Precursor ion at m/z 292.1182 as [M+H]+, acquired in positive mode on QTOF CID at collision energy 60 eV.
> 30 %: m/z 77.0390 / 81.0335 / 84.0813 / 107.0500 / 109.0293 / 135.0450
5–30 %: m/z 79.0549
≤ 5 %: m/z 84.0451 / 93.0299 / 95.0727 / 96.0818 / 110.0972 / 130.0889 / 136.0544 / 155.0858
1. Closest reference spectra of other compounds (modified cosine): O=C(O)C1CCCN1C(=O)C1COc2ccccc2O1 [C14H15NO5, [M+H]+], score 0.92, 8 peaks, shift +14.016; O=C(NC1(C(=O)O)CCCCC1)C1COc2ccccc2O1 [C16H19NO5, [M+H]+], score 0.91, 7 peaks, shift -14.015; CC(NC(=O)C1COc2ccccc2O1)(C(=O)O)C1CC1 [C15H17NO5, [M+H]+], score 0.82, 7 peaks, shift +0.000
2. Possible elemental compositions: C15H17NO5 (+0.9 ppm), C10H20F3NO3S (-2.3 ppm), C8H15ClFN9 (-4.7 ppm), C13H22FNOS2 (-6.0 ppm), C13H14FN5O2 (-7.7 ppm); 27 CHNOPSFCl formulas within 10 ppm
3. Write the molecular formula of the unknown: C15H17NO5
4. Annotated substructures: carboxylic acid, amide, benzene ring, piperidine
5. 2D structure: O=C(O)C1CCCCN1C(=O)C1COc2ccccc2O1
6. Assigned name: (2R)-1-(2,3-dihydro-1,4-benzodioxine-2-carbonyl)piperidine-2-carboxylic acid
